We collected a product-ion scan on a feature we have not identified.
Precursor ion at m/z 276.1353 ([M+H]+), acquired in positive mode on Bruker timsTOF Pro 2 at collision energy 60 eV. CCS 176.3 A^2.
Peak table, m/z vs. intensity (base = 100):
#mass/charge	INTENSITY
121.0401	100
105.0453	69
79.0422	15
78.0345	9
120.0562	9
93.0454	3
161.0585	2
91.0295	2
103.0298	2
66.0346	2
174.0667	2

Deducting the [M+H]+ adduct from the precursor gives 276.1353 - 1.0073 = 275.1280 Da.
Taking C14H17N3O3 from the 17 candidates at 10 ppm (+3.8 ppm error, RDBE 8).
Main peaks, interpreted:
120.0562 C6H6N3+, loss of C8H12O3
79.0422 C5H5N+, loss of C9H13N2O3
78.0345 C5H4N+, loss of C9H14N2O3
Verdict: CC(C)(C)OC(=O)CCc1nc(-c2cccnc2)no1 (formula C14H17N3O3).
